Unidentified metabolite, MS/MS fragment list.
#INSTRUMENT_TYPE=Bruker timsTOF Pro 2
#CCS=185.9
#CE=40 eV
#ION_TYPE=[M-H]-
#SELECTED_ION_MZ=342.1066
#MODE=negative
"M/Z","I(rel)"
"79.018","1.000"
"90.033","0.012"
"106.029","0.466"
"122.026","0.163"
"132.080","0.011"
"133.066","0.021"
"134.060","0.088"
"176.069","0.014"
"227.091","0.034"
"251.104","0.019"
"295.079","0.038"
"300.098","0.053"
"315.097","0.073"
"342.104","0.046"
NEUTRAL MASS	343.1144
PRECURSOR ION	C15H15F3N3O3-
FRAGMENTS	315.097 C14H14F3N2O3-, 300.098 C13H13F3N3O2-, 134.060 C8H8NO-, 106.029 C6H4NO-, 79.018 C5H3O-
NEUTRAL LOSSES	CHN (hydrogen cyanide) to 315.097; C2H2O (ketene) to 300.098
FORMULA	C15H16F3N3O3
RDBE	8
GROUPS	amide; nitrile; piperidine; furan; trifluoromethyl
SMILES	c1c(C#N)oc(C)c1C(=O)NC1CCC(C(F)(F)F)N(C(C)=O)C1
NAME	N-[1-acetyl-6-(trifluoromethyl)piperidin-3-yl]-5-cyano-2-methylfuran-3-carboxamide
